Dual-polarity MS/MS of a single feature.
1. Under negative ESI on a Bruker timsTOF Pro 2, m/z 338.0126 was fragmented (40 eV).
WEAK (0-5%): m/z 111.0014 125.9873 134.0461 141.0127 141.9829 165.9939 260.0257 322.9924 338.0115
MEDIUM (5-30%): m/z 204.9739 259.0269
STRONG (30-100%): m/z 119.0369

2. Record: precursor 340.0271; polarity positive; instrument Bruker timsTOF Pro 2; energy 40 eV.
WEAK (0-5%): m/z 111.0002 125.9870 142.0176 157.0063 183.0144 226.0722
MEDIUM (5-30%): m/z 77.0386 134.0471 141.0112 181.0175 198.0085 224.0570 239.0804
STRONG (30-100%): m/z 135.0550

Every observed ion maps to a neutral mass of 339.0199 from 338.0126 as [M-H]-, 339.0198 from 340.0271 as [M+H]+.
Molecular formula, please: C12H10ClN5O3S. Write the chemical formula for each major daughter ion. from the [M-H]- precursor, 204.9739 C7H6ClO3S-, 119.0369 C5H3N4-, 111.0014 C6H4Cl-. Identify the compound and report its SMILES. COc1ccc(S(=O)(=O)Nc2nc3ncccn3n2)cc1Cl.
